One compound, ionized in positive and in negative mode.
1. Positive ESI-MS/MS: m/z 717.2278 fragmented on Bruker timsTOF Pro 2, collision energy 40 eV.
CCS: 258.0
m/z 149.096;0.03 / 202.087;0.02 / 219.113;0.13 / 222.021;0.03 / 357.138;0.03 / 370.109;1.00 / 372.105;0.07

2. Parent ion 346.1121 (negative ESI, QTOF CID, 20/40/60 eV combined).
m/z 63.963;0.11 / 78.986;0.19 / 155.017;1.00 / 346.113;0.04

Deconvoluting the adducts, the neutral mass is 347.1193 from 717.2278 as [2M+Na]+, 347.1194 from 346.1121 as [M-H]-.
Give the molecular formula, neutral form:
C18H21NO4S
Which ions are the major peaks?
from the [M-H]- precursor, 155.017 C7H7O2S-; 78.986 CH3O2S-; 63.963 O2S-
Name:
N-[1-(4-ethoxyphenyl)ethyl]-2-methanesulfonylbenzamide
Tentative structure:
CCOc1ccc(C(C)NC(=O)c2ccccc2S(C)(=O)=O)cc1
